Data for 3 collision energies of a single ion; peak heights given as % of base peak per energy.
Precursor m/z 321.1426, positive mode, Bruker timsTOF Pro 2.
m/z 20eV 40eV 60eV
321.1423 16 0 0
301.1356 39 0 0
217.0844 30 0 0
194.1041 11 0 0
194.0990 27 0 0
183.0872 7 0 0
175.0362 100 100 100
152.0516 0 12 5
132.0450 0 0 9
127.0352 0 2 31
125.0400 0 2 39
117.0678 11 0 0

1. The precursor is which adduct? [M+H]+
2. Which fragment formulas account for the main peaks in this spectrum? 301.1356 C14H19F2N2O3+, 217.0844 C11H12F3O+, 194.1041 C10H14N2O2+, 175.0362 C8H6F3O+, 127.0352 C7H5F2+, 117.0678 C4H9N2O2+
3. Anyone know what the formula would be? C14H19F3N2O3
4. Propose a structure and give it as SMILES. FC(F)(F)c1cc(OC(C)C)ccc1CNC(=O)NCCO
